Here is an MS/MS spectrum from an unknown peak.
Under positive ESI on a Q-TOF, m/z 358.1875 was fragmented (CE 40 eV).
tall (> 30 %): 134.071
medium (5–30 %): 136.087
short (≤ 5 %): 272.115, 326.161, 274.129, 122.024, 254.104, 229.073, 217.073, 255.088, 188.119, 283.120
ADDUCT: [M+H]+
FRAGMENTS: 272.115 C13H14N5O2+, 136.087 C7H10N3+, 134.071 C7H8N3+
FORMULA: C18H23N5O3
RDBE: 10
SMILES: COCc1nc2n(n1)CC(NC(=O)c1ccnc(OC3CCC3)c1)CC2
